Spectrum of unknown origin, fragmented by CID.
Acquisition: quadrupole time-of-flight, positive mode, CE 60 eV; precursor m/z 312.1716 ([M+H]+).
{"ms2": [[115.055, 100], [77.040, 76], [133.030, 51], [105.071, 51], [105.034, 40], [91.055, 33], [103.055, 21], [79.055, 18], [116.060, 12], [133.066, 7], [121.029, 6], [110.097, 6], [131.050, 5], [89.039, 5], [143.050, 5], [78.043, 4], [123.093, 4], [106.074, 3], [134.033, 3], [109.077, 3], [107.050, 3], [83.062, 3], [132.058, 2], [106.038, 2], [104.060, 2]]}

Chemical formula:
C18H21N3O2
functional_groups:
amide; benzene ring; pyrrolidine; imidazole
Structure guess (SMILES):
c1ccc(C(=O)N2CCC(c3nccn3C)C2)c(OC2CC2)c1
